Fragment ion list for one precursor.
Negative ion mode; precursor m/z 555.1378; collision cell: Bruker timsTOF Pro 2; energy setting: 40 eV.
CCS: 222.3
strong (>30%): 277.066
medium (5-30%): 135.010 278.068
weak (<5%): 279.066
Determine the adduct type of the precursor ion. [2M-H]-. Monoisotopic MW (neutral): 278.0725. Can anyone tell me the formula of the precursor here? C26H27N4O6S2-. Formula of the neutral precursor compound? C13H14N2O3S. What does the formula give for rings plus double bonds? 8. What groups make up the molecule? amide, phenol, benzene ring, thiazole. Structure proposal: Cc1nc(C)c(CNC(=O)c2c(O)cccc2O)s1.
